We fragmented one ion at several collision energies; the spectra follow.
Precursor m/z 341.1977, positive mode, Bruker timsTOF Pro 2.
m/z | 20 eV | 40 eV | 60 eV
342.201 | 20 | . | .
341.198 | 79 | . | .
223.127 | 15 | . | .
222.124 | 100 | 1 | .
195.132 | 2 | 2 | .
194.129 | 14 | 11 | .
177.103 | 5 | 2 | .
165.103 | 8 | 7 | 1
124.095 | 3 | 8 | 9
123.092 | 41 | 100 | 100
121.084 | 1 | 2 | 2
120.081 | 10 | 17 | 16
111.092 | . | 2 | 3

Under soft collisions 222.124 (C11H16N3O2+) leads; under hard collisions 123.092 (C7H11N2+) leads.
- Which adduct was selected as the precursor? [M+H]+
- What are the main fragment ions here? 222.124 C11H16N3O2+; 194.129 C10H16N3O+; 123.092 C7H11N2+; 120.081 C8H10N+
- Give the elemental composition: C19H24N4O2
- Deduced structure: Cc1nn(C)c(C)c1CCC(=O)NCC(=O)N1CCc2ccccc21
